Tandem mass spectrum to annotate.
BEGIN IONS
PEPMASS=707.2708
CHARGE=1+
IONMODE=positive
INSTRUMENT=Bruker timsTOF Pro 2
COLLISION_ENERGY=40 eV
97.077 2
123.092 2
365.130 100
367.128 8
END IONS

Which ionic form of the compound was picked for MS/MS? [2M+Na]+
Computed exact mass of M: 342.1402
Proposed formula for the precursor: C38H44N4NaO4S2+
Determine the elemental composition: C19H22N2O2S
Rings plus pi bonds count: 10
Can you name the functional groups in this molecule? amide; thioether; benzene ring; pyrrolidine
Molecular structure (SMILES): O=C(CSCc1cccc2ccccc12)NCC(=O)N1CCCC1
